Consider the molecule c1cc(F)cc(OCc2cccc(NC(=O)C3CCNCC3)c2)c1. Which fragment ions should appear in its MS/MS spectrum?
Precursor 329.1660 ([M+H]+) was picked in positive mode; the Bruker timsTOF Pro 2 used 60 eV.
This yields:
# m/z  интенсивность
67.054  10
68.050  12
73.011  7
77.039  24
80.050  5
82.065  16
84.081  100
93.058  17
94.066  65
106.066  6
112.076  39
156.082  5
157.088  8
